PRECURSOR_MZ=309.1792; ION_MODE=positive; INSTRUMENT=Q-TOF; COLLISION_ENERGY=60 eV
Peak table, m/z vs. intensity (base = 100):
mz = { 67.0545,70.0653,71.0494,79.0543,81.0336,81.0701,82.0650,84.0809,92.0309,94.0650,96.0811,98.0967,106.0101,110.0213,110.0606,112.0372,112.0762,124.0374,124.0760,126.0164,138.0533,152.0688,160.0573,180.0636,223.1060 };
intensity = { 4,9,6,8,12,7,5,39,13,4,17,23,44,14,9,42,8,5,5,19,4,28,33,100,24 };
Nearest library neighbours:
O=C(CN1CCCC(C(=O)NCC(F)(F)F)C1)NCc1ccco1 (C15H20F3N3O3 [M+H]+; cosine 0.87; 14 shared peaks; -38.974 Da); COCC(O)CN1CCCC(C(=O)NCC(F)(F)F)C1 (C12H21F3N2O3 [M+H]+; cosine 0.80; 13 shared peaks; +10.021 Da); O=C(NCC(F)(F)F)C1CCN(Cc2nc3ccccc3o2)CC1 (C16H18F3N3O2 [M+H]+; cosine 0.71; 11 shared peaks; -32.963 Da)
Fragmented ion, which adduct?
[M+H]+
Formula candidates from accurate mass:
C17H25FN2S (-1.1 ppm), C14H23F3N2O2 (+2.5 ppm), C11H25ClN6O2 (-2.7 ppm), C7H20F4N8O (+7.5 ppm); 22 CHNOPSFCl formulas within 10 ppm
Determine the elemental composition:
C14H23F3N2O2
Formula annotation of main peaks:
223.1060 C9H14F3N2O+; 180.0636 C7H9F3NO+; 160.0573 C7H8F2NO+; 152.0688 C6H9F3N+; 112.0372 C3H5F3N+; 106.0101 C3H2F2NO+; 98.0967 C6H12N+; 84.0809 C5H10N+
Diagnostic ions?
84.0809 = tetrahydropyridinium (piperidine type)
What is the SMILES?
O=C(NCC(F)(F)F)C1CCCN(CCC2CCCO2)C1
